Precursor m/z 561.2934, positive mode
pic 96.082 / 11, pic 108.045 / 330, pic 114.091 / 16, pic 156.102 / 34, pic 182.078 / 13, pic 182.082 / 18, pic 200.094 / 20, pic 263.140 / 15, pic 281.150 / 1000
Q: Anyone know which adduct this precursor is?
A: [2M+H]+
Q: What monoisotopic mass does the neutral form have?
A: 280.1423
Q: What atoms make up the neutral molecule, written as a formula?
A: C14H20N2O4
Q: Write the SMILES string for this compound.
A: Cn1cccc1C(=O)N(CCC(=O)O)CC1CCCO1
Q: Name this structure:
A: 3-[1-(1-methyl-1H-pyrrol-2-yl)-N-[(oxolan-2-yl)methyl]formamido]propanoic acid
Q: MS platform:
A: Bruker timsTOF Pro 2
Q: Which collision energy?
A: stepped 20/40/60 eV
Q: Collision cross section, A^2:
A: 224.4
